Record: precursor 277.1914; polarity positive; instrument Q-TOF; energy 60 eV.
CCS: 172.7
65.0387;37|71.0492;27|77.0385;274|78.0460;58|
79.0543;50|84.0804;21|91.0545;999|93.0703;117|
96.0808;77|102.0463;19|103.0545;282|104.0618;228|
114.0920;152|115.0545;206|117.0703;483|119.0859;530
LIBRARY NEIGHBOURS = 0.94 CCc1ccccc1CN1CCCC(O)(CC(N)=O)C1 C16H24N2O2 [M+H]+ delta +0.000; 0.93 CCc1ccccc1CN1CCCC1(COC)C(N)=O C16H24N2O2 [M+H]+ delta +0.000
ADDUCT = [M+H]+
NEUTRAL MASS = 276.1838
CANDIDATE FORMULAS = C9H24N8S (-1.2 ppm), C16H24N2O2 (+1.3 ppm), C11H25ClN6 (+4.3 ppm), C14H29O3P (-4.7 ppm), C9H21FN8O (+6.8 ppm); 7 CHNOPSFCl formulas within 10 ppm
FORMULA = C16H24N2O2
FRAGMENTS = 119.0859 C9H11+; 117.0703 C9H9+; 103.0545 C8H7+; 91.0545 C7H7+; 77.0385 C6H5+
GROUPS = amide; alcohol; tertiary amine; benzene ring; piperidine
SMILES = Cc1ccccc1C(C)NC(=O)CN1CCC(O)CC1
